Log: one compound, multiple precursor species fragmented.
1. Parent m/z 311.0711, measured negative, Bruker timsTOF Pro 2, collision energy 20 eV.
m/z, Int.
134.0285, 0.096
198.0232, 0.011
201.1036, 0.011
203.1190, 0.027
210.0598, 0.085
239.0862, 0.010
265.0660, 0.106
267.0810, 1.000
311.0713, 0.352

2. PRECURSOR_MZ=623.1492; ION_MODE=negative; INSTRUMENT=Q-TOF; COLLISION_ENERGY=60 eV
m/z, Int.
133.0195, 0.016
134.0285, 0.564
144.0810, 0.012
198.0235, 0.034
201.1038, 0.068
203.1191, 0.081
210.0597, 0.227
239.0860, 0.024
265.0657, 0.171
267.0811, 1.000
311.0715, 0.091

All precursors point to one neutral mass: 312.0784 from 311.0711 as [M-H]-, 312.0782 from 623.1492 as [2M-H]-.
Q: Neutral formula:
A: C13H16N2O5S
Q: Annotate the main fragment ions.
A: from the [2M-H]- precursor, 267.0811 C12H15N2O3S-, 210.0597 C10H12NO2S-, 198.0235 C8H8NO3S-, 134.0285 C4H8NO2S-
Q: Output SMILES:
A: O=C(O)CNC(=O)c1cccc(S(=O)(=O)NCC2CC2)c1
